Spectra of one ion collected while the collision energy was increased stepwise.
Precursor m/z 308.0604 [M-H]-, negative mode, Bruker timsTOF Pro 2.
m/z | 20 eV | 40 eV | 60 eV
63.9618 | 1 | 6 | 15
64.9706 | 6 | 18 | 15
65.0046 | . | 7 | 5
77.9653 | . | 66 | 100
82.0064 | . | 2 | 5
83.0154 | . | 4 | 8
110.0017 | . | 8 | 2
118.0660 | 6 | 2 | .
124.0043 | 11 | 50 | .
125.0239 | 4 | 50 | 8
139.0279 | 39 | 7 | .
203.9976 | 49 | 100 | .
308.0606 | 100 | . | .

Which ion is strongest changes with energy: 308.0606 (C14H14NO5S-) at the low end, 77.9653 (NO2S-) at the high end.
FRAGMENTS	203.9976 C6H6NO5S-, 125.0239 C6H5O3-, 77.9653 NO2S-, 64.9706 HO2S-, 63.9618 O2S-
FORMULA	C14H15NO5S
SMILES	COC(=O)c1ccc(S(=O)(=O)NCc2ccccc2C)o1
